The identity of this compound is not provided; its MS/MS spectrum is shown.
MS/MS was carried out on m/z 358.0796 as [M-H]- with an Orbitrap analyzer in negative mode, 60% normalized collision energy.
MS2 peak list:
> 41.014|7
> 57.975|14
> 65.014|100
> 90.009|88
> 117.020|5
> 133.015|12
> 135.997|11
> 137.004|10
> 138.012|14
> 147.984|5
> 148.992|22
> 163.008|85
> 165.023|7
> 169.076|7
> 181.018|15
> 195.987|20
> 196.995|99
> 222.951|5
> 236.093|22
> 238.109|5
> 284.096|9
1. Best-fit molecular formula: C16H17N5OS2
2. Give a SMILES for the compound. CSc1nc(N)nc(SCC(=O)Nc2c(C)cccc2C)c1C#N
